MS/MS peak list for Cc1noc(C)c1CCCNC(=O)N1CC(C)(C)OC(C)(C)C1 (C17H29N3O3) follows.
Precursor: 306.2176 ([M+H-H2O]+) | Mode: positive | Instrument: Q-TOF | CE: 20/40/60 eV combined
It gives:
m/z 相対強度
70.065 11
82.065 5
96.081 6
109.101 4
111.105 3
126.128 100
306.218 53
